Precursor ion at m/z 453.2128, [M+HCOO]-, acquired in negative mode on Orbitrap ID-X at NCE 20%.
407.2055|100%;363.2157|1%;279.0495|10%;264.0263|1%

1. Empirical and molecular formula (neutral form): C22H32O7
2. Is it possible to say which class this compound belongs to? Naphthofurans
3. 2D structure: CC(=O)OC1C(O)C2C(C)C3=CC(=O)OC3(O)CC2C2(C)CCCC(C)(CO)C12
